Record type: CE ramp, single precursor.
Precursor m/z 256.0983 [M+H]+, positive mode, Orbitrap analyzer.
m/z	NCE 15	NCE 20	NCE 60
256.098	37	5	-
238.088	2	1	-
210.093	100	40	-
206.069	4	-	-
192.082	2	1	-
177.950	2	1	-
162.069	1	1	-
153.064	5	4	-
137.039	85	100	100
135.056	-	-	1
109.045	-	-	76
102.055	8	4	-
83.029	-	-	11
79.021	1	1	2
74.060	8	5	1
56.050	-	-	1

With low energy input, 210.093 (C11H13FNO2+) is the prominent product ion; with high energy input, 137.039 (C8H6FO+) is.
FORMULA: C12H14FNO4
SMILES: c1(C(=O)NCC(C)(O)C(=O)O)cc(C)ccc1F
